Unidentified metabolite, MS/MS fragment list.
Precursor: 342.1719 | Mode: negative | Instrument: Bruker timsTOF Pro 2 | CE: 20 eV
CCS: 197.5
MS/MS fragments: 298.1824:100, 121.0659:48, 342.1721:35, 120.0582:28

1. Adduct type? [M-H]-
2. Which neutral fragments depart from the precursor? CO2 (carbon dioxide) to 298.1824
3. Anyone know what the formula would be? C20H25NO4
4. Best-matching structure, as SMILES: c1(C)cc(CN2CCC(Oc3cc(C)ccc3C)CC2)oc1C(=O)O
